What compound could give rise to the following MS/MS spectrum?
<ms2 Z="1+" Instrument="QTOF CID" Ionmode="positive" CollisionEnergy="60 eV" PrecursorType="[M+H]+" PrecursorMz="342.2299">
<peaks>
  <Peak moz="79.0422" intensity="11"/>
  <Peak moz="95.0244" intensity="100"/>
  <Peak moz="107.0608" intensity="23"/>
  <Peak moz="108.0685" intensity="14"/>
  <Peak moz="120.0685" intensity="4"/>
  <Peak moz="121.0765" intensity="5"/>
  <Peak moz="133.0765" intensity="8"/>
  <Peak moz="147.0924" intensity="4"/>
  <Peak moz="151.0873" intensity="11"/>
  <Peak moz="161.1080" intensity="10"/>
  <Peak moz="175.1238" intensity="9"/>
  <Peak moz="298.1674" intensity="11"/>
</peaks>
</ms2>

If [M+H]+ is correct, the neutral compound is 342.2299 - 1.0073 = 341.2226 Da.
For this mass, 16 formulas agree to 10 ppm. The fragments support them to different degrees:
C16H28FN5O2 -0.2 ppm, 95%
C17H32N3O2P -1.7 ppm, 95%
C19H27N5O +3.1 ppm, 100%
C16H31N5OS -6.8 ppm, 95%
The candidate C19H27N5O wins on explained fragment intensity; error +3.1 ppm, RDBE 9.
Given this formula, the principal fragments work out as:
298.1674 C16H20N5O+, loss of C3H8
161.1080 C10H13N2+, loss of C9H15N3O
151.0873 C8H11N2O+, loss of C11H17N3
108.0685 C6H8N2+, loss of C13H20N3O
107.0608 C6H7N2+, loss of C13H21N3O
95.0244 C4H3N2O+, loss of C15H25N3
79.0422 C5H5N+, loss of C14H23N4O
Which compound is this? 1-(2-methylpropyl)-N-{[1-(pyridin-4-yl)piperidin-4-yl]methyl}-1H-pyrazole-4-carboxamide, C19H27N5O, SMILES CC(C)Cn1cc(C(=O)NCC2CCN(c3ccncc3)CC2)cn1.
